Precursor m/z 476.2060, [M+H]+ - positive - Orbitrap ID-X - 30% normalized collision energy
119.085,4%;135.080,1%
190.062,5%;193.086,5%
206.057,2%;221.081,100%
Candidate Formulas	C14H31F6N7S2 (+0.1 ppm), C15H31ClF5N5O4 (+0.5 ppm), C18H35FNO10P (+1.0 ppm), C17H33F3N5O3PS (-1.4 ppm), C28H29NO6 (-1.6 ppm); 101 CHNOPSFCl formulas within 5 ppm
Formula	C28H29NO6
Groups	amide; methoxy; benzene ring
Smiles	COc1cc(C=Cc2ccc(NC(=O)C=Cc3cc(OC)c(OC)c(OC)c3)cc2)cc(OC)c1
Name	STAT3-IN-1
